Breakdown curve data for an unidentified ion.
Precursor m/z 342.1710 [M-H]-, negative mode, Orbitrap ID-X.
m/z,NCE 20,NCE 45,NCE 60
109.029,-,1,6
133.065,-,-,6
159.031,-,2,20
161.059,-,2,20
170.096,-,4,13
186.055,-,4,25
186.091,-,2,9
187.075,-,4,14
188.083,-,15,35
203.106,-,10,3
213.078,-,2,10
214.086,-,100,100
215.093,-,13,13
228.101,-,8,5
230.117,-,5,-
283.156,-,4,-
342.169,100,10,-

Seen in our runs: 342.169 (C20H24NO4-) tops the low-energy scan, 214.086 (C13H12NO2-) tops the high-energy scan.
What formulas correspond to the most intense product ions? 215.093 C13H13NO2-, 214.086 C13H12NO2-, 213.078 C13H11NO2-, 203.106 C13H15O2-, 188.083 C12H12O2-, 187.075 C12H11O2-, 186.055 C11H8NO2-, 170.096 C12H12N-. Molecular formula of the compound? C20H25NO4. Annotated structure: COc1ccc(C2(C#N)CCC(C(=O)O)CC2)cc1OC1CCCC1. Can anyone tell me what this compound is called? Cilomilast.
